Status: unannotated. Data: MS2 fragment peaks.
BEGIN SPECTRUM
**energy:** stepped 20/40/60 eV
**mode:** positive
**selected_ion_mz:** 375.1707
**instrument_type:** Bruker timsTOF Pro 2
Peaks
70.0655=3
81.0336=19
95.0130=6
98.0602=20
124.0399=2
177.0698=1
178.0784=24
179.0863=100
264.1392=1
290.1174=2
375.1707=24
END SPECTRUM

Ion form [M+H]+; neutral M computed as 375.1707 - 1.0073 = 374.1634.
The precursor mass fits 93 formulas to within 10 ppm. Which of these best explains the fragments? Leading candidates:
C16H22N8OS -0.8 ppm, 99%
C23H22N2O3 +1.0 ppm, 100%
C20H23FN2O4 -2.0 ppm, 99%
C18H23ClN6O +3.3 ppm, 100%
C17H23N6O2P +3.8 ppm, 100%
Parsimony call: C23H22N2O3 (+1.0 ppm, RDBE 14) beats C18H23ClN6O, which covers the fragments equally but needs more heteroatom kinds.
Peak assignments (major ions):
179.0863 C14H11+, loss of C9H12N2O3
178.0784 C14H10+, loss of C9H13N2O3
98.0602 C5H8NO+, loss of C18H15NO2
95.0130 C5H3O2+, loss of C18H20N2O
81.0336 C5H5O+, loss of C18H18N2O2
Note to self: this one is O=C(NCc1ccccc1-c1ccc(CN2CCCC2=O)cc1)c1ccoc1, C23H22N2O3.
